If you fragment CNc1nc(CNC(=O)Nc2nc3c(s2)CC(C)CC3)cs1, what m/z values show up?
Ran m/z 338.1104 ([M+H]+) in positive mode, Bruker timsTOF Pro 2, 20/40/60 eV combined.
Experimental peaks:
- STRONG [30-100%]: 127.0329, 144.0595, 195.0597
- MEDIUM [5-30%]: 83.0608, 138.9965, 153.0121, 197.0556
- WEAK [0-5%]: 93.0696, 100.0214, 169.0807
CCS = 183.1
